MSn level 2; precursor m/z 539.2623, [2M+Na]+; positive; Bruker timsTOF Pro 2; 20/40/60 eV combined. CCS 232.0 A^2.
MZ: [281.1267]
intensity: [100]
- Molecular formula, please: C15H18N2O2
- Peak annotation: 281.1267 C15H18N2NaO2+
